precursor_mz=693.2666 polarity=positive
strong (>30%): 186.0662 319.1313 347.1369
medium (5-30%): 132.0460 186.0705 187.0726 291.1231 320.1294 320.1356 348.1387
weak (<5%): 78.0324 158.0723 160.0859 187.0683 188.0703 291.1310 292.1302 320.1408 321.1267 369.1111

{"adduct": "[2M+H]+", "neutral_mass": "346.1291", "formula": "C17H14N8O", "fragments": "347.1369 C17H15N8O+; 186.0662 C10H8N3O+; 158.0723 C9H8N3+", "name": "3-(5-methyl-1H-1,2,4-triazol-3-yl)-N-[3-(1H-1,2,3,4-tetrazol-5-yl)phenyl]benzamide", "smiles": "Cc1nc(-c2cccc(C(=O)Nc3cccc(-c4nnn[nH]4)c3)c2)n[nH]1", "instrument": "Bruker timsTOF Pro 2", "collision_energy": "20/40/60 eV combined", "ccs": "267.3"}
